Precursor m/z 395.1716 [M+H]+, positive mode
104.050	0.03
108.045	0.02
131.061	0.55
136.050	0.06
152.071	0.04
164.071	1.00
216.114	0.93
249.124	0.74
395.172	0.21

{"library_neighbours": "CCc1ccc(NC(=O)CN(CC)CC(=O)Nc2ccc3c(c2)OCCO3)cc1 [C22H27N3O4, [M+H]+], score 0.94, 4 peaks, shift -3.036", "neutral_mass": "394.1641", "formula": "C21H22N4O4", "fragments": "249.124 C13H17N2O3+; 216.114 C12H14N3O+; 164.071 C9H10NO2+; 136.050 C6H6N3O+; 131.061 C8H7N2+", "smiles": "CCN(CC(=O)Nc1cccc(C#N)c1)CC(=O)Nc1ccc2c(c1)OCCO2", "instrument": "Bruker timsTOF Pro 2", "collision_energy": "stepped 20/40/60 eV", "ccs": "203.6"}
